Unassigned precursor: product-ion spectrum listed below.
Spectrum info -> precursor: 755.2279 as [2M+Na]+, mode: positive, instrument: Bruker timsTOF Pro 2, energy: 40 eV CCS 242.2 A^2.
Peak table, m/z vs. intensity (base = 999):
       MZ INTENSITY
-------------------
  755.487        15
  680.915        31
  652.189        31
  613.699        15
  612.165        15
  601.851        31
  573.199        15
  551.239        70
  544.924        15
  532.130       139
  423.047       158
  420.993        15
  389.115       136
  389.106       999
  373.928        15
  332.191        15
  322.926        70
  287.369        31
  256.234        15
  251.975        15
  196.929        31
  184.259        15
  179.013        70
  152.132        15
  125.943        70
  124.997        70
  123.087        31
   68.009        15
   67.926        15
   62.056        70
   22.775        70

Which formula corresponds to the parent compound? C18H17F3N2O3. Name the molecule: N-[3-(methoxymethyl)-3,4-dihydro-2H-1-benzopyran-3-yl]-6-(trifluoromethyl)pyridine-2-carboxamide. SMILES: c1ccc2c(c1)OCC(COC)(NC(=O)c1cccc(C(F)(F)F)n1)C2.
